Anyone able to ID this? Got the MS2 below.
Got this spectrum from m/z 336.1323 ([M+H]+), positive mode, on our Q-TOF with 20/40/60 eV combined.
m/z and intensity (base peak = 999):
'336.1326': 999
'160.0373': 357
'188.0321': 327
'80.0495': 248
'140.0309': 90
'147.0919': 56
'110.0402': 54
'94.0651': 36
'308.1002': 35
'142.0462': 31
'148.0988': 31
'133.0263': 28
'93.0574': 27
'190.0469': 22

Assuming [M+H]+, what neutral mass results? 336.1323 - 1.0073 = 335.1250 Da.
Mass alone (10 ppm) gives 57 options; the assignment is C17H16F3N3O, error +1.4 ppm, RDBE 10.
Going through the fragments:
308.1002 C15H13F3N3O+, loss of ethylene (C2H4)
188.0321 C8H5F3NO+, loss of C9H12N2
160.0373 C7H5F3N+, loss of C10H12N2O
148.0988 C9H12N2+, loss of C8H5F3NO
147.0919 C9H11N2+, loss of C8H6F3NO
142.0462 C7H6F2N+, loss of C10H11FN2O
140.0309 C7H4F2N+, loss of C10H13FN2O
94.0651 C6H8N+, loss of C11H9F3N2O
80.0495 C5H6N+, loss of C12H11F3N2O
Formula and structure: C17H16F3N3O; Cc1nc(C(F)(F)F)ccc1C(=O)N1CCCC1c1ccncc1
